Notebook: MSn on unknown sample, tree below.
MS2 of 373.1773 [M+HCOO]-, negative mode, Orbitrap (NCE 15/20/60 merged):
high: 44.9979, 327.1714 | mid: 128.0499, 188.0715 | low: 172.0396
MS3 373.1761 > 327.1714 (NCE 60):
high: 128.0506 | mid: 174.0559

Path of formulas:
C20H25N2O5- -(CH2O2)-> C19H23N2O3-
- Proposed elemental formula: C19H24N2O3
- Proper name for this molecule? 1-Cycloheptylcarbamoylmethyl-1H-indole-3-carboxylic acid methyl ester
- Deduced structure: O(C)C(=O)c1cn(CC(=O)NC2CCCCCC2)c2ccccc12
